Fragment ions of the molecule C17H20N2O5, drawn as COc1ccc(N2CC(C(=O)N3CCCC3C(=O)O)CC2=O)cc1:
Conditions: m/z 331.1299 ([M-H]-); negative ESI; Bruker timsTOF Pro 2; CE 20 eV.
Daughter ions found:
**HIGH (over 30%)** 152.071 [C8H10NO2-], 188.071 [C11H10NO2-], 331.130 [C17H19N2O5-]
**MID (5 to 30%)** 114.055 [C5H8NO2-], 287.138 [C16H19N2O3-]
**LOW (up to 5%)** 124.041 [C6H6NO2-], 146.060 [C9H8NO-], 272.118 [C15H16N2O3-]
